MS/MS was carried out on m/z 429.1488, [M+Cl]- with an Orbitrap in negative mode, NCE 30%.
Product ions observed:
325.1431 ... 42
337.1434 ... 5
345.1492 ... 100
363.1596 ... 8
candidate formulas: C21H27FO6 (+0.6 ppm), C13H25F2N8O2P (-3.1 ppm), C13H30F3N4O2PS (+3.8 ppm), C10H20F6N10 (+4.4 ppm), C15H23FN10S (-4.5 ppm); 50 CHNOPSFCl formulas within 5 ppm
formula: C21H27FO6
class: Steroids and steroid derivatives / Hydroxysteroids
name: triamcinolone
smiles: CC12C=CC(=O)C=C1CCC1C3CC(O)C(O)(C(=O)CO)C3(C)CC(O)C12F
